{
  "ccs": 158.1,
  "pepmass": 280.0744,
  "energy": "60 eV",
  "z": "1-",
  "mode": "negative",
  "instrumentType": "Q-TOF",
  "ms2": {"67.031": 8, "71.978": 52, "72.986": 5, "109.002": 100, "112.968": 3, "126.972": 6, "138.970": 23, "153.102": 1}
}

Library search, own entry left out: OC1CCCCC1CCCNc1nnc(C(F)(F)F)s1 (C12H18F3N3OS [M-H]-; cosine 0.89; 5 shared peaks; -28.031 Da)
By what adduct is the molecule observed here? [M-H]-
Monoisotopic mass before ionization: 281.0810
What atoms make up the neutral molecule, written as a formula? C10H14F3N3OS
Molecular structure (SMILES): CC(CC1CCCO1)Nc1nnc(C(F)(F)F)s1
